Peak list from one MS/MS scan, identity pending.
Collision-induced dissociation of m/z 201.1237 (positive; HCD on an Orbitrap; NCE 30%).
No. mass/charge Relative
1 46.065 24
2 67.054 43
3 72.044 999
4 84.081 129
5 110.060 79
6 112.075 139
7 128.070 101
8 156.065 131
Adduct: [M+H]+
Neutral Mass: 200.1161
Precursor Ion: C9H17N2O3+
Fragments: 156.065 C7H10NO3+, 112.075 C6H10NO+, 72.044 C3H6NO+
Neutral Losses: C2H7N (dimethylamine or ethylamine) to 156.065
Diagnostic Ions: 84.081 = tetrahydropyridinium (piperidine type)
Formula: C9H16N2O3
Rdbe: 3
Groups: carboxylic acid; urea; piperidine
Smiles: CN(C)C(=O)N1CCC(C(=O)O)CC1
